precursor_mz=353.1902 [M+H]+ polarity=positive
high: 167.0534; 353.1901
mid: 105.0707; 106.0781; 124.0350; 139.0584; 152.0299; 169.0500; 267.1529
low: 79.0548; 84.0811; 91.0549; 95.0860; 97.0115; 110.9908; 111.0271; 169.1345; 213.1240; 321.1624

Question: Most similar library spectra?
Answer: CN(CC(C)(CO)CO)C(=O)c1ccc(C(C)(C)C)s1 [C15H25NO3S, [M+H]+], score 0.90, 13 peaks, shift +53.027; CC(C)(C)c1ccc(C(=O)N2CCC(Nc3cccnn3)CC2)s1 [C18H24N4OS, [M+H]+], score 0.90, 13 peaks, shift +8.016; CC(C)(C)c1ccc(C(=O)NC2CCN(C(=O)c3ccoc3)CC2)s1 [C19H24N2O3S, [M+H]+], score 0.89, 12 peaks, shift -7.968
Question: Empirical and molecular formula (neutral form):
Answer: C18H28N2O3S
Question: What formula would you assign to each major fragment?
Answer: 267.1529 C14H23N2OS+; 167.0534 C9H11OS+; 152.0299 C8H8OS+; 139.0584 C8H11S+; 124.0350 C7H8S+
Question: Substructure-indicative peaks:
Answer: 84.0811 = tetrahydropyridinium (piperidine type)
Question: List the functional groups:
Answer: amide, methoxy, piperidine, thiophene
Question: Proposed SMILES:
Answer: COCCC(=O)N1CCC(NC(=O)c2ccc(C(C)(C)C)s2)CC1
Question: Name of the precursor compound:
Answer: 5-tert-butyl-N-[1-(3-methoxypropanoyl)piperidin-4-yl]thiophene-2-carboxamide
Question: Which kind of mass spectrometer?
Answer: Bruker timsTOF Pro 2
Question: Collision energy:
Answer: stepped 20/40/60 eV
Question: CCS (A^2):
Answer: 190.8
